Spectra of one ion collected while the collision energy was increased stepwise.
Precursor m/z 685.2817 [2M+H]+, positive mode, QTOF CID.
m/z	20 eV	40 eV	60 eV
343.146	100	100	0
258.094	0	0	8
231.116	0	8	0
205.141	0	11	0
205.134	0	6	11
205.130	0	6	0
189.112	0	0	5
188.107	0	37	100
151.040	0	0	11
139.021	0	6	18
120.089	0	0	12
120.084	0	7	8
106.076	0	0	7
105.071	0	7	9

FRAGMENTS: 205.134 C12H17N2O+; 188.107 C12H14NO+
FORMULA: C19H19FN2O3
SMILES: c1(CNC(=O)c2c(O)cccc2F)ccccc1CN1CCCC1=O
